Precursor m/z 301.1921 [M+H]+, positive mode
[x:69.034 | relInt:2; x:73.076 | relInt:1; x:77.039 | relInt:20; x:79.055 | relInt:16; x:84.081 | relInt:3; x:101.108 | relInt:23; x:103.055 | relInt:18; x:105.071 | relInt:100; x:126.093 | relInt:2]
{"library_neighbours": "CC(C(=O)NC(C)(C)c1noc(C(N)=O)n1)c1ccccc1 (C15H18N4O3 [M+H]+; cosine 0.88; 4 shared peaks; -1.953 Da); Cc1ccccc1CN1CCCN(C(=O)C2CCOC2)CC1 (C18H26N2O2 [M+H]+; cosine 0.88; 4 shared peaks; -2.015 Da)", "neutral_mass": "300.1838", "candidate_formulas": "C18H24N2O2 (+3.5 ppm), C13H24F4N2O (+7.8 ppm), C15H25F5 (-9.4 ppm), C23H24 (-9.9 ppm); 19 CHNOPSFCl formulas within 10 ppm", "formula": "C18H24N2O2", "precursor_ion": "C18H25N2O2+", "fragments": "105.071 C8H9+, 103.055 C8H7+, 101.108 C5H13N2+, 79.055 C6H7+, 77.039 C6H5+", "rdbe": "8", "groups": "amide, benzene ring", "smiles": "CC(C(=O)N1CCCN(C(=O)C2CC2)CC1)c1ccccc1", "instrument": "Bruker timsTOF Pro 2", "collision_energy": "60 eV", "ccs": "165.7"}
